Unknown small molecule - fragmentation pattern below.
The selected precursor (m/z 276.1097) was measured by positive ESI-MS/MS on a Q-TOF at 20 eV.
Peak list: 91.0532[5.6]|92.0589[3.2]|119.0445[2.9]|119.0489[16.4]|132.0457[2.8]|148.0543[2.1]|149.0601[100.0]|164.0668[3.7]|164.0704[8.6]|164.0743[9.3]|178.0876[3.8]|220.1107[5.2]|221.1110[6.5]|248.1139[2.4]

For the [M+H]+ case the neutral comes to 276.1097 - 1.0073 = 275.1024 Da.
My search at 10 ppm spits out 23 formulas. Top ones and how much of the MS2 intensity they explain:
C9H14FN5O4 -2.0 ppm, 90%
C12H13N5O3 +2.1 ppm, 89%
C10H18N3O4P -3.9 ppm, 88%
Rather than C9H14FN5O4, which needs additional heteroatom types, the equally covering C12H13N5O3 is selected (+2.1 ppm, RDBE 9).
Interpretation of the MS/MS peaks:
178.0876 C10H12NO2+, loss of C2H2N4O
149.0601 C9H9O2+, loss of C3H5N5O
119.0489 C8H7O+, loss of C4H7N5O2
Solution: N-[2-(1,3-dioxaindan-5-yl)ethyl]-2-(1H-1,2,3,4-tetrazol-1-yl)acetamide (C12H13N5O3), SMILES O=C(Cn1cnnn1)NCCc1ccc2c(c1)OCO2.
